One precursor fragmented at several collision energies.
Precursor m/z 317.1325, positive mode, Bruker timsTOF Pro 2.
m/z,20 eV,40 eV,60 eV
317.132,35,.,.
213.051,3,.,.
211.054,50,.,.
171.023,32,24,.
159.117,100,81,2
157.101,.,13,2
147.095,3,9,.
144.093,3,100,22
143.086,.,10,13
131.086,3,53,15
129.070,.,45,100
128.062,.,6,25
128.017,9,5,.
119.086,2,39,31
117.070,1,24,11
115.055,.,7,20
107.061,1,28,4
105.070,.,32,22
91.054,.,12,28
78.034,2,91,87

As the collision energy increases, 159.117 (C12H15+) gives way to 129.070 (C10H9+) as the dominant ion.
Question: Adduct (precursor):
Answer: [M+H]+
Question: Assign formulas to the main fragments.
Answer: 171.023 C6H7N2O2S+, 159.117 C12H15+, 157.101 C12H13+, 144.093 C11H12+, 143.086 C11H11+, 131.086 C10H11+, 129.070 C10H9+, 128.062 C10H8+
Question: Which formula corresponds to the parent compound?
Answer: C17H20N2O2S
Question: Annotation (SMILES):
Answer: Cc1ccc(C2CCN(S(=O)(=O)c3ccccn3)C2)c(C)c1
